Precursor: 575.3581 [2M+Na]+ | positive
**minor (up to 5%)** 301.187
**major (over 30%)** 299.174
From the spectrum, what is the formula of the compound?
C16H24N2O2
Which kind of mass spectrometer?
Bruker timsTOF Pro 2
CE:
40 eV
CCS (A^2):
236.7
